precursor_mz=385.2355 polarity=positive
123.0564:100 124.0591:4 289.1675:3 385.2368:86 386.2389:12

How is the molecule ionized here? [M+H]+. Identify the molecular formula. C20H28N6O2. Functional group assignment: amide; pyrrolidine; imidazole; pyrazole. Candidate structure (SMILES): Cc1nn(C)cc1C(=O)N1CC(CNC(=O)C2(C)CC2)C(c2cncn2C)C1. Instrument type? Bruker timsTOF Pro 2. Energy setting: 20/40/60 eV combined. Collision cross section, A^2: 200.4.
